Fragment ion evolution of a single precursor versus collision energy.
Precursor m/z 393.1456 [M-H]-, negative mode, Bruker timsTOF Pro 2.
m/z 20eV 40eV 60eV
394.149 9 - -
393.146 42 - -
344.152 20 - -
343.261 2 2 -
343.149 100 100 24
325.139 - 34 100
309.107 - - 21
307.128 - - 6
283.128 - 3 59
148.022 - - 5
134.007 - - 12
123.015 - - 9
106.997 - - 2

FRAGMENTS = 343.149 C19H23N2O2S-; 309.107 C18H17N2OS-; 134.007 C7H4NS-
FORMULA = C20H24F2N2O2S
SMILES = CC(=O)NC12CC3CC(C1)CC(C(=O)Nc1ccccc1SC(F)F)(C3)C2
